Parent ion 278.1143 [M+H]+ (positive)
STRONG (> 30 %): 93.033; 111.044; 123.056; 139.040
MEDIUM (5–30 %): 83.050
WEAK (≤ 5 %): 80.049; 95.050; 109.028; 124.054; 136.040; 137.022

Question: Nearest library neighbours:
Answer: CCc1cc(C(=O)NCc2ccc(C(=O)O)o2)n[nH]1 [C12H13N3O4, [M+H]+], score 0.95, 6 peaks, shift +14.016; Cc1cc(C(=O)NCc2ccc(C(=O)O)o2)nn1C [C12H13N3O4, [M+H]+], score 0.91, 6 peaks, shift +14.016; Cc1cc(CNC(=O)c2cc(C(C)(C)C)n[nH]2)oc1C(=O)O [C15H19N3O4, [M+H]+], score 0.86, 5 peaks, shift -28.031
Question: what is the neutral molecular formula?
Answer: C13H15N3O4
Question: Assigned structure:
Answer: O=C(O)c1oc(CNC(=O)c2cc(CC)[nH]n2)cc1C
Question: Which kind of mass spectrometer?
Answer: Bruker timsTOF Pro 2
Question: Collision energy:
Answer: 40 eV
Question: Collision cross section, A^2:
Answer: 162.6
